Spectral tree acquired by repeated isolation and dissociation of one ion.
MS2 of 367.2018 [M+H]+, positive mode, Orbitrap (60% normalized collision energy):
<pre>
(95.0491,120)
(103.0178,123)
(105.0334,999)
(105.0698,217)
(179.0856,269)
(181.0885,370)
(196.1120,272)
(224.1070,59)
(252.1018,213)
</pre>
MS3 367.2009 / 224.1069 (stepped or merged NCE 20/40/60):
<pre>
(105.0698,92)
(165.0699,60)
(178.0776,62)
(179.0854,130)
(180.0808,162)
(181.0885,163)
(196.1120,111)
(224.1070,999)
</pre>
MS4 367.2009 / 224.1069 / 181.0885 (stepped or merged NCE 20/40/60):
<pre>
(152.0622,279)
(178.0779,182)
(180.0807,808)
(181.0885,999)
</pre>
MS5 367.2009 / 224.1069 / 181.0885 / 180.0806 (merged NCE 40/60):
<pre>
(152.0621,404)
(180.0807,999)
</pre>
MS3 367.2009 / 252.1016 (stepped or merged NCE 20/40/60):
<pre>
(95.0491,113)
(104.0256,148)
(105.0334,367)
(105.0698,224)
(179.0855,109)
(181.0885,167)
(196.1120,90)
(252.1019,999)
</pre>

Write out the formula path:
C22H27N2O3+, minus C7H13NO2 gives C15H14NO+, minus C2H3O gives C13H11N+, minus H gives C13H10N+
C22H27N2O3+, minus C6H13NO gives C16H14NO2+
formula: C22H26N2O3
smiles: COCC1CCN(C(=O)c2ccc(C(=O)NCc3cccc(C)c3)cc2)C1
